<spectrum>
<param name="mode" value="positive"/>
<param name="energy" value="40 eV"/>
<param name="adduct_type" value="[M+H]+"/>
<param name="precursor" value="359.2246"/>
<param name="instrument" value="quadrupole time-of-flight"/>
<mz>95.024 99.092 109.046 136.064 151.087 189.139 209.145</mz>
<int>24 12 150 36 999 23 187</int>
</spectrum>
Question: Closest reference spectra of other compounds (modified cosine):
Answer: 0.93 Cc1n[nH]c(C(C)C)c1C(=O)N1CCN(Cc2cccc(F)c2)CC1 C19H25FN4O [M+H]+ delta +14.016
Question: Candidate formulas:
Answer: C20H27FN4O (+1.2 ppm), C12H26N10O3 (-4.5 ppm), C19H31FO5 (+4.9 ppm), C22H30O4 (+8.1 ppm), C10H31ClN10S (+8.6 ppm); 34 CHNOPSFCl formulas within 10 ppm
Question: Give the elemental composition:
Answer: C20H27FN4O
Question: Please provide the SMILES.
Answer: CC(C)(C)c1n[nH]cc1C(=O)N1CCCN(Cc2ccc(F)cc2)CC1
